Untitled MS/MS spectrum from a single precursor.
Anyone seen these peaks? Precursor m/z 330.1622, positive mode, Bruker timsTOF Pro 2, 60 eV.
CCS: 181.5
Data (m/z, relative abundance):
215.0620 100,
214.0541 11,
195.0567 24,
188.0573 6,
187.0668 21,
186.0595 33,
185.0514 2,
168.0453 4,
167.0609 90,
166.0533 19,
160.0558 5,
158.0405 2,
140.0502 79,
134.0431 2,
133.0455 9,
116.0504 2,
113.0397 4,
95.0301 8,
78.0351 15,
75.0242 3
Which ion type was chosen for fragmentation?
[M+H]+
Neutral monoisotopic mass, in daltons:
329.1540
Formula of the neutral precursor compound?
C18H20FN3O2
What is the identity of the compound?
3-[(2R,6S)-2,6-dimethylmorpholine-4-carbonyl]-N-(2-fluorophenyl)pyridin-2-amine
Suggested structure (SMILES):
CC1CN(C(=O)c2cccnc2Nc2ccccc2F)CC(C)O1
